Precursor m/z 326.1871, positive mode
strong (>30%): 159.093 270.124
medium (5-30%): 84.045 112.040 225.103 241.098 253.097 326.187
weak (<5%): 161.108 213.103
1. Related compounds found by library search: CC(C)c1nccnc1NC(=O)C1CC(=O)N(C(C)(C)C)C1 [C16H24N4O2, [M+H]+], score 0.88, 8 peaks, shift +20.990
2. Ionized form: [M+H]+
3. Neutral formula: C19H23N3O2
4. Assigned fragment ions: 270.124 C15H16N3O2+, 241.098 C14H13N2O2+, 225.103 C14H13N2O+, 159.093 C10H11N2+, 84.045 C4H6NO+
5. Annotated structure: CC(C)(C)N1CC(c2nc(-c3ccc4c(c3)CCC4)no2)CC1=O
6. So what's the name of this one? 1-tert-butyl-4-[3-(2,3-dihydro-1H-inden-5-yl)-1,2,4-oxadiazol-5-yl]pyrrolidin-2-one
7. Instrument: Bruker timsTOF Pro 2
8. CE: 20 eV
9. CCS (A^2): 188.3
